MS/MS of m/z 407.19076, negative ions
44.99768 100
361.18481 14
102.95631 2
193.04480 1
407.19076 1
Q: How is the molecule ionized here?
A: [M+HCOO]-
Q: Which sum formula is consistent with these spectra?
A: C19H24F2N4O
Q: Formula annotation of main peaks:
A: 361.18481 C19H23F2N4O-
Q: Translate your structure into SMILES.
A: CCCC(C)NC(=O)C1CCCN(c2cnc3cc(F)c(F)cc3n2)C1
Q: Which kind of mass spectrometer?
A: Orbitrap ID-X
Q: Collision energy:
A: merged NCE 15/20/60
